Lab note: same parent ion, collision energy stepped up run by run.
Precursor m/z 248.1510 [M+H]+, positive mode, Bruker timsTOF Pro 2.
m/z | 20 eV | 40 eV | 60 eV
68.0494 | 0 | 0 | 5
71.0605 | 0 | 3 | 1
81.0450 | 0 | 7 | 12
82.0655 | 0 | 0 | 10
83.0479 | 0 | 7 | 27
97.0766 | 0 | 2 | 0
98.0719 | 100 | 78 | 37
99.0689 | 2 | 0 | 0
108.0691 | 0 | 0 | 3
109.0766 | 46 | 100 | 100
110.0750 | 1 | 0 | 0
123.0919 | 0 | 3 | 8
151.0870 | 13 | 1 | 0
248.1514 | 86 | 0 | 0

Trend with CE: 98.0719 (C4H8N3+) dominant early, 109.0766 (C6H9N2+) dominant late.
Question: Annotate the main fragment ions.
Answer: 151.0870 C8H11N2O+, 109.0766 C6H9N2+, 98.0719 C4H8N3+, 81.0450 C4H5N2+
Question: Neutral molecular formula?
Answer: C12H17N5O
Question: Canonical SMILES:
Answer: Cc1c(CCC(=O)Nc2ccnn2C)cnn1C
